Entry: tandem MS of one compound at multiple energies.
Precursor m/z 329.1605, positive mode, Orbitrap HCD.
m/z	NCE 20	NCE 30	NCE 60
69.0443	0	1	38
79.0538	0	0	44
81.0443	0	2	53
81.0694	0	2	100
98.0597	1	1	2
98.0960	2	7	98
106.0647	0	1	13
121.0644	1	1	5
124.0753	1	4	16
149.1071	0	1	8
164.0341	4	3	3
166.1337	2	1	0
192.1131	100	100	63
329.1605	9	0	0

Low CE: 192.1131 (C10H14N3O+) most intense. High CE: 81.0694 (C6H9+) most intense.
Q: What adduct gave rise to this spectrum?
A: [M+H]+
Q: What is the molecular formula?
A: C17H20N4O3
Q: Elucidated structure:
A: O=C(Nc1ccc2c(c1)OCO2)N1CCC(Cn2cccn2)CC1
